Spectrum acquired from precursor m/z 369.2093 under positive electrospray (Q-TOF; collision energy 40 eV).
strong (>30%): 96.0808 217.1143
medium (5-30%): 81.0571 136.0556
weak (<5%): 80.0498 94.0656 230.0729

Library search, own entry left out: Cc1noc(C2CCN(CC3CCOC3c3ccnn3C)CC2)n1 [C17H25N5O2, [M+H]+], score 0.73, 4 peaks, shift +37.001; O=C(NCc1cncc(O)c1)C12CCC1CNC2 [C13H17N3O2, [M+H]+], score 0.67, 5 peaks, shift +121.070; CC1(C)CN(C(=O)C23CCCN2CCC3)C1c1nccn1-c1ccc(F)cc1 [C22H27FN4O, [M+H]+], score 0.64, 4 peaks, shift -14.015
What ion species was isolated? [M+H]+
MolecularFormula: C21H25FN4O
Structure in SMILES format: C#CCCN(C)CC(=O)N1CC(C)(C)C1c1nccn1-c1ccc(F)cc1
